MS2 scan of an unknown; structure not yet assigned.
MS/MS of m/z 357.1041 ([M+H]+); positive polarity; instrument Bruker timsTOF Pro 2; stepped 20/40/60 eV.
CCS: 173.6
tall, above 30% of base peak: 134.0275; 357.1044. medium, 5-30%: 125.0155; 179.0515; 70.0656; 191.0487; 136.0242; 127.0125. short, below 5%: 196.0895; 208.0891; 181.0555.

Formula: C16H21ClN2O3S
Smiles: O=C(CN1CCCS1(=O)=O)N1CCCC1Cc1ccccc1Cl
Name: 2-(2-{2-[(2-chlorophenyl)methyl]pyrrolidin-1-yl}-2-oxoethyl)-1lambda6,2-thiazolidine-1,1-dione
